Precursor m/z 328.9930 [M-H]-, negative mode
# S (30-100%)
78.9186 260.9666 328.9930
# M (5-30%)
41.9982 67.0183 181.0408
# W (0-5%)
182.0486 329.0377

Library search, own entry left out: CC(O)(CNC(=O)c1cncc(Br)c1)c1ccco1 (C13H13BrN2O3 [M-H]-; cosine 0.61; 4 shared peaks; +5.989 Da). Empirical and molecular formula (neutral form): C15H11BrN2O2. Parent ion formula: C15H10BrN2O2-. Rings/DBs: 11. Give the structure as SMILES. Cc1cc(NC(=O)c2ccco2)c2cc(Br)ccc2n1. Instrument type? Orbitrap ID-X, MSn scans merged into one pseudo-MS2. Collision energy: merged NCE 20/40/45/60.
